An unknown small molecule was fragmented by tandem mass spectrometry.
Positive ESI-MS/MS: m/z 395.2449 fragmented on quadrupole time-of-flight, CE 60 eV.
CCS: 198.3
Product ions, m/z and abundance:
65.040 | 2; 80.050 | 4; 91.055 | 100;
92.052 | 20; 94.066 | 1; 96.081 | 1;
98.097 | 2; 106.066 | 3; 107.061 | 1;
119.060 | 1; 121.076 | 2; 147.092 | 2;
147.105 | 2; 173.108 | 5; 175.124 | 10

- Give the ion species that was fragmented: [M+H]+
- Molecular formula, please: C23H30N4O2
- Assigned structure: O=C(NC1CCN(Cc2ccncc2)CC1)C1CN(Cc2ccccc2)CCO1
